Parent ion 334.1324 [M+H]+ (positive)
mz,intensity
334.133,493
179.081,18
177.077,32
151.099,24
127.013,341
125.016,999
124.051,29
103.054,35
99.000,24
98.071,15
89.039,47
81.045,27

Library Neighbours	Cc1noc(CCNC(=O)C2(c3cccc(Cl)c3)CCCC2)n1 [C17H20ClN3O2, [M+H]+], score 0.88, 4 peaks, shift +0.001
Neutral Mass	333.1244
Candidate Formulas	C14H23NO6S (+1.5 ppm), C17H20ClN3O2 (+2.2 ppm), C11H19N5O7 (-10.0 ppm); 59 CHNOPSFCl formulas within 10 ppm
Formula	C17H20ClN3O2
Fragments	125.016 C7H6Cl+, 103.054 C8H7+, 89.039 C7H5+
Smiles	CN(Cc1ccccc1Cl)C(=O)C1CCCOC1c1cn[nH]c1
Instrument	Bruker timsTOF Pro 2
Collision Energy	20/40/60 eV combined
Ccs	174.5
